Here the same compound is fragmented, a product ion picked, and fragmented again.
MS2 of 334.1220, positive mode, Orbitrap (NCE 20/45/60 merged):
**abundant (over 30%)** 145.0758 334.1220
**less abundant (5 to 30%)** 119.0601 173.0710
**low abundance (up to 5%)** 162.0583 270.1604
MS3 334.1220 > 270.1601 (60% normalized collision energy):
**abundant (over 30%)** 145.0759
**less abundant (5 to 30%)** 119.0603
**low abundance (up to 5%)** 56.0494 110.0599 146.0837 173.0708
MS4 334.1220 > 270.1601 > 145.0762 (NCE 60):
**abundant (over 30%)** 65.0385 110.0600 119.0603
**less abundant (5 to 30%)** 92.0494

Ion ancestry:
C16H20N3O3S+ -(O2S)-> C16H20N3O+ -(C7H11NO)-> C9H9N2+
{"adduct": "[M+H]+", "formula": "C16H19N3O3S", "smiles": "Cc1cccn2cc(CC(=O)N3CC4CS(=O)(=O)CC4C3)nc12"}
